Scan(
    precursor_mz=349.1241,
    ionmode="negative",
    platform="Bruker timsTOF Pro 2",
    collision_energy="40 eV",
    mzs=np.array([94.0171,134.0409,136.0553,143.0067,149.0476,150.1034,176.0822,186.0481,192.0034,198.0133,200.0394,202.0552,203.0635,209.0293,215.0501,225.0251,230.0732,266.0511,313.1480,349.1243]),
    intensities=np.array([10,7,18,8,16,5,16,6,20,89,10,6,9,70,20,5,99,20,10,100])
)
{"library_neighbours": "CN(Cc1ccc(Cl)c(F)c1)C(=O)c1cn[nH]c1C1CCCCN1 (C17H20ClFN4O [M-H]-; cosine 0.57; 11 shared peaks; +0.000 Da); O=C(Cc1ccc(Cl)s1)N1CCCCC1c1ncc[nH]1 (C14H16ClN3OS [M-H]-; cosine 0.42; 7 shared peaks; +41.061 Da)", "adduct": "[M-H]-", "formula": "C17H20ClFN4O", "fragments": "313.1480 C17H18FN4O-; 266.0511 C12H10ClFN3O-; 230.0732 C12H9FN3O-; 198.0133 C9H6ClFNO-; 176.0822 C9H10N3O-; 149.0476 C6H5N4O-; 143.0067 C7H5ClF-; 136.0553 C8H7FN-", "smiles": "CN(Cc1ccc(F)cc1Cl)C(=O)c1cn[nH]c1C1CCCCN1"}
